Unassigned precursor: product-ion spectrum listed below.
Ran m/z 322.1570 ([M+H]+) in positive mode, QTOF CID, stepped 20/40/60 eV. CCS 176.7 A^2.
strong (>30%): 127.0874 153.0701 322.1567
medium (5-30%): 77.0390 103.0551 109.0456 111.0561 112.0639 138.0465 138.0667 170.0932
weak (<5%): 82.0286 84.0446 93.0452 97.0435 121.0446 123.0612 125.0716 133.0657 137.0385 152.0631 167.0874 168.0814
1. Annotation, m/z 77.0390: C6H5+
2. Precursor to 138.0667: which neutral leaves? C10H13FO2
3. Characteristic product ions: 109.0456 = fluorobenzyl, 77.0390 = phenyl
4. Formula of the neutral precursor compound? C16H20FN3O3
5. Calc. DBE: 8
6. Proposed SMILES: COc1ccc(F)cc1C(C)NC(=O)c1c(C)nn(C)c1OC
